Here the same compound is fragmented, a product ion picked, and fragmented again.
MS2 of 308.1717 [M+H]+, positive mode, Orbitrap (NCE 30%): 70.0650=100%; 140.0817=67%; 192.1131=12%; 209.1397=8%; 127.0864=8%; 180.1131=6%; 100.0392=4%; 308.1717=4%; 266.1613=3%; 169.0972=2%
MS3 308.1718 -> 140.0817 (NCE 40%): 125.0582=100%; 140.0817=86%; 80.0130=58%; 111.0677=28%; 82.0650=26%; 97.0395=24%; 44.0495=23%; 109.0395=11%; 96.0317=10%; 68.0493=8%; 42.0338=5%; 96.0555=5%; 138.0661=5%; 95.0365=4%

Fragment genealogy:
C14H22N5O3+ -(C8H12N2O2)-> C6H10N3O+
FORMULA: C14H21N5O3
SMILES: CC(=O)NCC(=O)N1CCC(Oc2ccc(N(C)C)nn2)C1
